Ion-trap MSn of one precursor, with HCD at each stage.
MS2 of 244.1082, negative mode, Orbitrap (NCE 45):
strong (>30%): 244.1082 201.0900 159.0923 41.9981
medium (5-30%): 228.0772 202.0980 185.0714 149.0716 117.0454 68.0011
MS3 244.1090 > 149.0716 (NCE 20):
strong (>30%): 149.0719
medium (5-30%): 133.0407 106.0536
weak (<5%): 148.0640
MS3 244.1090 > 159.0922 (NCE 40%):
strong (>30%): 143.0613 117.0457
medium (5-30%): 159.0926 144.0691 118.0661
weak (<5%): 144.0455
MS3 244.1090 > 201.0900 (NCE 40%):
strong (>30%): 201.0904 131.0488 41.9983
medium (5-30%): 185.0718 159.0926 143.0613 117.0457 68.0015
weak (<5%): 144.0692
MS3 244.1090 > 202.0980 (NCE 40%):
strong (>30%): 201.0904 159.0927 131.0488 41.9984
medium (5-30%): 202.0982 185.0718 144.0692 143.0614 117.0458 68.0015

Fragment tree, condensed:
C13H14N3O2- -(C3H3NO2)-> C10H11N2-
C13H14N3O2- -(C2H3O)-> C11H11N3O-
C13H14N3O2- -(C2H2O)-> C11H12N3O-
Adduct: [M-H]-
Which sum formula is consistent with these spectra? C13H15N3O2
Proposed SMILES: CC(=O)Nc1ccc(C2=NNC(=O)CC2C)cc1
